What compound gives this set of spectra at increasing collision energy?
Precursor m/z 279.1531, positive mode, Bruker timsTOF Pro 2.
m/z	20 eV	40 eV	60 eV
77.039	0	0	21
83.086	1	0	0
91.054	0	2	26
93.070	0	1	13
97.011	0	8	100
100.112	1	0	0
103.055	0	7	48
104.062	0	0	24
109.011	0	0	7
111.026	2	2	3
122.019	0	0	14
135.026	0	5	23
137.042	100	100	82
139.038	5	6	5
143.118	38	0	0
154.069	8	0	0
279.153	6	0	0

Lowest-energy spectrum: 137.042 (C8H9S+) on top. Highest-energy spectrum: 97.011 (C5H5S+) on top.
ADDUCT	[M+H]+
FRAGMENTS	143.118 C7H15N2O+; 137.042 C8H9S+; 135.026 C8H7S+; 122.019 C7H6S+; 97.011 C5H5S+
FORMULA	C15H22N2OS
SMILES	C1CCC(NC(=O)NC2(CC)CCC2)c2ccsc21
